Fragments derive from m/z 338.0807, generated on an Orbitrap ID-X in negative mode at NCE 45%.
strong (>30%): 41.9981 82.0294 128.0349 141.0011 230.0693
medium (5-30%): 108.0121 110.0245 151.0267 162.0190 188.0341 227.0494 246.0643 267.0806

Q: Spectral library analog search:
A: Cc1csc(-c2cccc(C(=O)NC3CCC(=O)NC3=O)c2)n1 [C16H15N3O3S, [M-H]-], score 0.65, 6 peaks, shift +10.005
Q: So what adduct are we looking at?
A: [M-H]-
Q: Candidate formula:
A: C14H17N3O5S
Q: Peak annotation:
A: 267.0806 C12H15N2O3S-; 230.0693 C12H10N2O3-; 141.0011 C6H5O2S-; 82.0294 C4H4NO-; 41.9981 CNO-
Q: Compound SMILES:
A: CN(C)S(=O)(=O)c1ccc(C(=O)NC2CCC(=O)NC2=O)cc1
